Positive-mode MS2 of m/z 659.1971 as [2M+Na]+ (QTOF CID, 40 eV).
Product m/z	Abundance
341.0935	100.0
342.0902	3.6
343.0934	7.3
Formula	C16H18N2O3S
Precursor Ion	C32H36N4NaO6S2+
